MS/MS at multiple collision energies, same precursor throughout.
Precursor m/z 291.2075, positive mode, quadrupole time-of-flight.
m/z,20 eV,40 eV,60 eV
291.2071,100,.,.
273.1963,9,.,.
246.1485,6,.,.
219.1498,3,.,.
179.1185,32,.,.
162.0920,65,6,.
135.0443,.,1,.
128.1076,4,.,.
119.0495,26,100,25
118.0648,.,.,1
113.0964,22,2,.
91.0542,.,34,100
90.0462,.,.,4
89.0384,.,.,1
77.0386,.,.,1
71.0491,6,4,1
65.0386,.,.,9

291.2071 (C17H27N2O2+) rules the low-energy spectrum, and 91.0542 (C7H7+) rules the high-energy one.
Adduct	[M+H]+
Fragments	179.1185 C10H15N2O+, 162.0920 C10H12NO+, 119.0495 C8H7O+, 113.0964 C7H13O+, 91.0542 C7H7+
Formula	C17H26N2O2
Smiles	c1ccc(CNC(CC)C2CCCO2)cc1C(=O)N(C)C
